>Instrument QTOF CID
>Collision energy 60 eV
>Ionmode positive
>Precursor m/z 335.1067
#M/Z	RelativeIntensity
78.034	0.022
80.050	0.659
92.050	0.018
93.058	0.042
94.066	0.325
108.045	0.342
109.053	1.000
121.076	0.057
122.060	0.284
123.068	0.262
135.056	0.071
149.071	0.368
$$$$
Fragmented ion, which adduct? [M+H]+
Precursor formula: C16H19N2O4S+
Which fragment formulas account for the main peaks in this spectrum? 149.071 C8H9N2O+; 109.053 C6H7NO+; 108.045 C6H6NO+; 94.066 C6H8N+; 80.050 C5H6N+
If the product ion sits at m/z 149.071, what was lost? C8H10O3S
Identify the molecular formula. C16H18N2O4S
Degrees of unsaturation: 9
Functional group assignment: methoxy; aniline nitrogen; sulfonamide; benzene ring; pyridine
Q: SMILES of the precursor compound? COc1ccc(C)cc1S(=O)(=O)N1CCOc2nc(C)ccc21
